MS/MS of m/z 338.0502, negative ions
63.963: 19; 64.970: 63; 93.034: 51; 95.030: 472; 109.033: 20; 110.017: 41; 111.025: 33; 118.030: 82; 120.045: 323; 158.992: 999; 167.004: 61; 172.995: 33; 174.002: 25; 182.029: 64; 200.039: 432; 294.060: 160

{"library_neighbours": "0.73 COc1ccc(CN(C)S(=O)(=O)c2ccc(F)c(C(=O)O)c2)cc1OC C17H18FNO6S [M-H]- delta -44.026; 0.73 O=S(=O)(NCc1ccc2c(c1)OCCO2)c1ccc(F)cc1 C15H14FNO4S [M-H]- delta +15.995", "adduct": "[M-H]-", "candidate_formulas": "C15H14FNO5S (-0.6 ppm), C12H15F2NO6S (-3.9 ppm), C11H13F3N3O4P (-6.2 ppm), C11H10FN7O3S (+7.3 ppm); 99 CHNOPSFCl formulas within 10 ppm", "formula": "C15H14FNO5S", "precursor_ion": "C15H13FNO5S-", "smiles": "COc1ccccc1CNS(=O)(=O)c1ccc(F)c(C(=O)O)c1", "instrument": "Bruker timsTOF Pro 2", "collision_energy": "40 eV", "ccs": "177.1"}
